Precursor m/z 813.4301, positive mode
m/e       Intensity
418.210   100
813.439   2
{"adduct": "[2M+Na]+", "formula": "C23H29N3O3", "instrument": "Bruker timsTOF Pro 2", "collision_energy": "stepped 20/40/60 eV", "ccs": "284.0"}
